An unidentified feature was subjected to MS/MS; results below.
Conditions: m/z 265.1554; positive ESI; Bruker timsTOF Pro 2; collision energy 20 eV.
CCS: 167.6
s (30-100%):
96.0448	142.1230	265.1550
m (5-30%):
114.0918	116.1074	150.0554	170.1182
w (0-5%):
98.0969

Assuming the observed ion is [M+H]+, M is 265.1554 - 1.0073 = 264.1481 Da.
13 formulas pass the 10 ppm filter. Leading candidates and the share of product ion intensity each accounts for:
C7H20N8OS +0.2 ppm, 65%
C14H20N2O3 +2.8 ppm, 100%
C8H21N6O2P +6.7 ppm, 91%
C7H17FN8O2 +8.6 ppm, 68%
Assigned: C14H20N2O3; ppm error +2.8; rings + double bonds 6.
Interpreting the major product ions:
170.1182 C9H16NO2+, loss of C5H5NO
150.0554 C8H8NO2+, loss of C6H13NO
142.1230 C8H16NO+, loss of C6H5NO2
116.1074 C6H14NO+, loss of C8H7NO2
114.0918 C6H12NO+, loss of C8H9NO2
96.0448 C5H6NO+, loss of C9H15NO2
Substructures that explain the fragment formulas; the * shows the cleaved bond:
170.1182 *C(C)C(=O)N1CC(C)OC(C)C1
150.0554 *C(=O)C(C)Oc1cccnc1
116.1074 *N1CC(C)OC(C)C1
114.0918 *N1CC(C)OC(C)C1
Note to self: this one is CC1CN(C(=O)C(C)Oc2cccnc2)CC(C)O1, C14H20N2O3.
